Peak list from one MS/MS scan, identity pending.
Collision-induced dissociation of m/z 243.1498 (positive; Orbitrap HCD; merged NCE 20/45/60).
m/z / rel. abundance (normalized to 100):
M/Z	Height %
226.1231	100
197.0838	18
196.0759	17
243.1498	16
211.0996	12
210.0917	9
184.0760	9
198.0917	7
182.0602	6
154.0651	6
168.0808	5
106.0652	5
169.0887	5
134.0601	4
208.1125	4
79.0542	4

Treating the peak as [M+H]+ leaves a neutral of 243.1498 - 1.0073 = 242.1425 Da.
Searched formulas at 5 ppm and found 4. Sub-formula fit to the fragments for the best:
C7H20ClFN6 +1.3 ppm, 70%
C12H19FN2O2 -2.2 ppm, 4%
C15H18N2O +2.5 ppm, 83%
C13H23O2P -4.3 ppm, 2%
Going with C15H18N2O here - most fragments fit it, +2.5 ppm off, RDBE 8.
Sub-formulas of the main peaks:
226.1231 C15H16NO+, loss of ammonia (H3N)
211.0996 C14H13NO+, loss of CH6N
210.0917 C14H12NO+, loss of CH7N
198.0917 C13H12NO+, loss of C2H7N
197.0838 C13H11NO+, loss of C2H8N
196.0759 C13H10NO+, loss of C2H9N
184.0760 C12H10NO+, loss of C3H9N
Parts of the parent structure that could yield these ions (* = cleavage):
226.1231 *C12CC(C)=CC(Cc3[nH]c(=O)ccc31)C2=CC
Structural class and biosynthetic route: Alkaloids > Pseudoalkaloids
Record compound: Huperzine A [C15H18N2O] O=c1ccc2c([nH]1)CC1C=C(C)CC2(N)C1=CC
